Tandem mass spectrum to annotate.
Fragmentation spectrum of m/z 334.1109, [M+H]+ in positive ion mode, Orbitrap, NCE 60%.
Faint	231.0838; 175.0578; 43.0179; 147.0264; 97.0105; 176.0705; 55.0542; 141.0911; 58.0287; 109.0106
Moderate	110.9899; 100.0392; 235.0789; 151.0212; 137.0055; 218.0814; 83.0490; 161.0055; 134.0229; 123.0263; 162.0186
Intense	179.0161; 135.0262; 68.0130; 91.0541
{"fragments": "179.0161 C9H7O2S+, 135.0262 C8H7S+, 100.0392 C4H6NO2+, 91.0541 C7H7+, 68.0130 C3H2NO+", "formula": "C17H19NO4S", "rdbe": "9", "smiles": "COC(=O)C1=C(N)OC2=C(C(=O)CC(C)(C)C2)C1c1cccs1"}
